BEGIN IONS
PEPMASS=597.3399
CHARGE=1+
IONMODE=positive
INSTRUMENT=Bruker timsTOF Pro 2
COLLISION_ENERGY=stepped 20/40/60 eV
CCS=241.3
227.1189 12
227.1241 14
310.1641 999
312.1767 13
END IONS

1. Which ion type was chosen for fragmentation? [2M+Na]+
2. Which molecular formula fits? C15H21N5O
3. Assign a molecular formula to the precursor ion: C30H42N10NaO2+
4. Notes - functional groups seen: amide; aniline nitrogen; benzene ring
5. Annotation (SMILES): CCC(C)NC(=O)c1ccccc1NCc1nncn1C
